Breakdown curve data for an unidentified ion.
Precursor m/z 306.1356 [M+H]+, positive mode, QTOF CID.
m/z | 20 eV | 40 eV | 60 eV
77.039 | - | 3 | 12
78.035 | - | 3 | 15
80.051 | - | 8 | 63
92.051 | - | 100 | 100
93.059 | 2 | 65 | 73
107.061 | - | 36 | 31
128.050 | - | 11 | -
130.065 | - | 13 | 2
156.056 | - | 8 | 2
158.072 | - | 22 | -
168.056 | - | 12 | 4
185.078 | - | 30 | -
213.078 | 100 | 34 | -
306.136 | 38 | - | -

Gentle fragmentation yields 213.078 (C11H9N4O+) as the main ion, while stronger fragmentation makes 92.051 (C6H6N+) the main ion.
{"fragments": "213.078 C11H9N4O+, 168.056 C10H6N3+, 107.061 C6H7N2+, 93.059 C6H7N+, 92.051 C6H6N+, 80.051 C5H6N+, 78.035 C5H4N+, 77.039 C6H5+", "formula": "C17H15N5O", "smiles": "O=C(Nc1ccccc1)c1ccc(NCc2ccncc2)nn1", "name": "N-phenyl-6-{[(pyridin-4-yl)methyl]amino}pyridazine-3-carboxamide"}
